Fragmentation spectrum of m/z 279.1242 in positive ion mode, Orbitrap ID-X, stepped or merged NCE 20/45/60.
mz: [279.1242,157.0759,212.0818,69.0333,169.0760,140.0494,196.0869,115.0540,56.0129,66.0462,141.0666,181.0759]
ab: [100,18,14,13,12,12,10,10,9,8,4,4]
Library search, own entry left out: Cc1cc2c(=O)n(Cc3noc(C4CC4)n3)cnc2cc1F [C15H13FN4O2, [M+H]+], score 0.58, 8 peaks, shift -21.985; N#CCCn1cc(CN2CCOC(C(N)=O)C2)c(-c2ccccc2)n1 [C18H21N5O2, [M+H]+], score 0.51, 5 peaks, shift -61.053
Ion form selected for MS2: [M+H-H2O]+
Neutral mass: 296.1273
Neutral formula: C16H16N4O2
Exercise: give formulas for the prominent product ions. 169.0760 C11H9N2+; 157.0759 C10H9N2+; 140.0494 C10H6N+
Structural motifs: alcohol, benzene ring, pyrazole
Proposed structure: OC(c1ccccc1)c1cnn(Cc2noc(C3CC3)n2)c1
